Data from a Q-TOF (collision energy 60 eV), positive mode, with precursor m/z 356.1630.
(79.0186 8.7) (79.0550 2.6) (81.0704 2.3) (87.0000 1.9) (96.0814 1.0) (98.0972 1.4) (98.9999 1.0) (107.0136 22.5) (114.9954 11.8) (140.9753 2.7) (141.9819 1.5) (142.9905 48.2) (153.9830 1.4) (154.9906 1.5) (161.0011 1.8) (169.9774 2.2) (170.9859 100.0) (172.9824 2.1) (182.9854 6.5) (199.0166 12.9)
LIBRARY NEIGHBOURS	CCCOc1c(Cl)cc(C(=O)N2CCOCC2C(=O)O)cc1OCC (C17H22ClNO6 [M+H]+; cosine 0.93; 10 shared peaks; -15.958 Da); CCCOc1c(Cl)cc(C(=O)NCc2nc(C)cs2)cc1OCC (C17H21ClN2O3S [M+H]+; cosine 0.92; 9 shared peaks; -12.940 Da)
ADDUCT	[M+H]+
NEUTRAL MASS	355.1550
CANDIDATE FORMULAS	C18H26ClNO4 (+1.9 ppm), C12H27ClN5O3P (+4.8 ppm), C13H26FN3O5S (-5.6 ppm), C8H21F4N7O4 (-9.5 ppm), C14H28ClFN3O2P (-9.7 ppm); 58 CHNOPSFCl formulas within 10 ppm
FORMULA	C18H26ClNO4
FRAGMENTS	199.0166 C9H8ClO3+, 107.0136 C6H3O2+, 79.0186 C5H3O+
SMILES	CCCOc1c(Cl)cc(C(=O)N2CC(C)C(CO)C2)cc1OCC
